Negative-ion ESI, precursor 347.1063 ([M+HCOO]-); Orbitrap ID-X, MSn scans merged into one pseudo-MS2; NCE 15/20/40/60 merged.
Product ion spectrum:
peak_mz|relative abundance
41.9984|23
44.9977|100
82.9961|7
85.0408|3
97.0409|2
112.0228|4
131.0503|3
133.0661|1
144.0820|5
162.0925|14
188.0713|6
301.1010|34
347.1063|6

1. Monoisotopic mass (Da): 302.1089
2. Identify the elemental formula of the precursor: C17H19N2O4S-
3. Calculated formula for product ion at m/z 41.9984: CNO-
4. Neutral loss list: CH2O2 (formic acid from the adduct) to 301.1010
5. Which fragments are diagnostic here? 41.9984 = cyanate
6. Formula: C16H18N2O2S
7. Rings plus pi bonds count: 9
8. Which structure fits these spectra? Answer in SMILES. O=C(NCc1cccs1)NCC1(O)CCc2ccccc21
